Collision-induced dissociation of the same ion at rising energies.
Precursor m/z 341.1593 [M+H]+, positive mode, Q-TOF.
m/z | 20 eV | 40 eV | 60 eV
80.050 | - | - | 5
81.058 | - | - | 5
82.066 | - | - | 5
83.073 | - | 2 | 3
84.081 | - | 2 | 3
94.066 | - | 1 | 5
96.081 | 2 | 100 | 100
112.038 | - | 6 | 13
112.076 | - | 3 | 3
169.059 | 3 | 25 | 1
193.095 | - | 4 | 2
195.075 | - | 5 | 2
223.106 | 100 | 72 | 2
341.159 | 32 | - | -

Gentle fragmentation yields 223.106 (C9H14F3N2O+) as the main ion, while stronger fragmentation makes 96.081 (C6H10N+) the main ion.
Fragments: 223.106 C9H14F3N2O+, 169.059 C5H8F3N2O+, 112.038 C3H5F3N+, 96.081 C6H10N+
Formula: C16H19F3N4O
Smiles: C(=O)(CN1CCCC1Cn1cnc2ccccc21)NCC(F)(F)F
